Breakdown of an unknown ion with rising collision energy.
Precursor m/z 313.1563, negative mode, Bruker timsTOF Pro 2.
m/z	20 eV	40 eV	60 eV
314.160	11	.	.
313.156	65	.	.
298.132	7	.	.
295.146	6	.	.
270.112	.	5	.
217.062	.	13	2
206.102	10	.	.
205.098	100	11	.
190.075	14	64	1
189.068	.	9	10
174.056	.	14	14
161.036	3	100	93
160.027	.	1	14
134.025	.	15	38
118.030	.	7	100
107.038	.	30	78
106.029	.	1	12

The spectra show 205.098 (C11H13N2O2-) as the strongest signal at low energy, with 118.030 (C7H4NO-) taking its place at high energy.
1. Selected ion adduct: [M-H]-
2. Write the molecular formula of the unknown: C18H22N2O3
3. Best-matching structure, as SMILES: COc1ccc(NC(=O)CC2C=CCC2)c(C(=O)NC2CC2)c1
4. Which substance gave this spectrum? 2-[2-(cyclopent-2-en-1-yl)acetamido]-N-cyclopropyl-5-methoxybenzamide
